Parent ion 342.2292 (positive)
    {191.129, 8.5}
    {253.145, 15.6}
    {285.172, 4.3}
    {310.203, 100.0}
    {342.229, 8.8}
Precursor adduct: [M+H]+
Candidate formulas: C19H27N5O (+1.1 ppm), C19H35NS2 (+2.4 ppm), C17H32N3O2P (-3.8 ppm), C18H31NO5 (+5.0 ppm), C13H29F2N5O3 (-5.6 ppm); 19 CHNOPSFCl formulas within 10 ppm
Chemical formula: C19H27N5O
Which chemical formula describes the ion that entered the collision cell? C19H28N5O+
What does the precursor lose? CH4O (methanol) to 310.203
Inferred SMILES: COC(C)c1cccc(NCc2cnc(N3CCN(C)CC3)nc2)c1
Which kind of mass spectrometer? Bruker timsTOF Pro 2
Which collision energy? 20 eV
Collision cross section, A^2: 175.9
